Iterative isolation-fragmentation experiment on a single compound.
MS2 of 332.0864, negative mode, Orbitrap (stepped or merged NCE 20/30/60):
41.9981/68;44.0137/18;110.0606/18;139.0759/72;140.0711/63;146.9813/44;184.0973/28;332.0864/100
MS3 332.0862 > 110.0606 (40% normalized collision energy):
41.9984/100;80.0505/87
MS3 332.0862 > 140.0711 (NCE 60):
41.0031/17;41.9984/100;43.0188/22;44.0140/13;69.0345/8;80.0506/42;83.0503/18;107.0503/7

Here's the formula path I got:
C15H17ClF2NO3- -(C9H9ClF2O2)-> C6H8NO-
C15H17ClF2NO3- -(C8H7ClF2O)-> C7H10NO2-
{"adduct": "[M-H]-", "formula": "C15H18ClF2NO3", "smiles": "O=C(NC(CCO)C1CCOCC1)c1cc(F)c(F)cc1Cl"}
